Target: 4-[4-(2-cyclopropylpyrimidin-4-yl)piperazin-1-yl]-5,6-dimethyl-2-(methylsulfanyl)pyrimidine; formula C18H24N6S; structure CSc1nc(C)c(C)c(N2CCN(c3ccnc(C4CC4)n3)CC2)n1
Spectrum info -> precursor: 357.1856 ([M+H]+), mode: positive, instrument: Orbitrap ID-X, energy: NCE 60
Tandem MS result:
94.065=80
95.060=109
119.060=88 <C7H7N2+>
133.063=71 <C7H7N3+>
135.091=98
150.102=102 <C8H12N3+>
162.102=425 <C9H12N3+>
176.118=208 <C10H14N3+>
188.118=388 <C11H14N3+>
196.090=532 <C9H14N3S+>
206.074=83 <C10H12N3S+>
222.106=999 <C11H16N3S+>
